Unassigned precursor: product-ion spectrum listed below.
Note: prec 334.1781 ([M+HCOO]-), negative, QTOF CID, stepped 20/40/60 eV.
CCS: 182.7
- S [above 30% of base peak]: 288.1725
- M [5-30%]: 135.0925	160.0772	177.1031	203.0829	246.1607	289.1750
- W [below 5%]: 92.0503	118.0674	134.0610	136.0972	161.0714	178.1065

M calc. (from [M+HCOO]-): 334.1781 - 44.9982 = 289.1799 Da
Got 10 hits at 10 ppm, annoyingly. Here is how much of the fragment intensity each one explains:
C9H23N9S +0.6 ppm, 85%
C16H23N3O2 +3.0 ppm, 94%
C9H20FN9O +8.3 ppm, 92%
Coverage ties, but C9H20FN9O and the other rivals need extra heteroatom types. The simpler C16H23N3O2 is right (+3.0 ppm; RDBE 7).
Sub-formulas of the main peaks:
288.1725 C16H22N3O2-, loss of formic acid from the adduct (CH2O2)
246.1607 C14H20N3O-, loss of C3H4O3
203.0829 C11H11N2O2-, loss of C6H13NO2
177.1031 C10H13N2O-, loss of C7H11NO3
160.0772 C10H10NO-, loss of C7H14N2O3
135.0925 C8H11N2-, loss of C9H13NO4
118.0674 C8H8N-, loss of C9H16N2O4
Give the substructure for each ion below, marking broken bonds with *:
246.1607 *Nc1cccc(C(C)NC(=O)NCC2CCC2)c1
203.0829 *C(=O)NC(C)c1cccc(NC(C)=O)c1
177.1031 *NC(C)c1cccc(NC(C)=O)c1
160.0772 *C(C)c1cccc(NC(C)=O)c1
Best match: CC(=O)Nc1cccc(C(C)NC(=O)NCC2CCC2)c1 [C16H23N3O2]
Remember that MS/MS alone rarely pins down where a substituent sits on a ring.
